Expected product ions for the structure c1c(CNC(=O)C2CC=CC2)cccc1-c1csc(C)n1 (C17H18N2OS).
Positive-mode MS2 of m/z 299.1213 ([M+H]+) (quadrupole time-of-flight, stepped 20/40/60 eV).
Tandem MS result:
ABUNDANT (above 30% of base peak): 147.027, 188.054 [C11H10NS+], 299.122 [C17H19N2OS+]
LESS ABUNDANT (5-30%): 103.055, 176.053 [C10H10NS+]
LOW ABUNDANCE (below 5%): 68.980 [C3HS+], 77.039 [C6H5+], 115.055
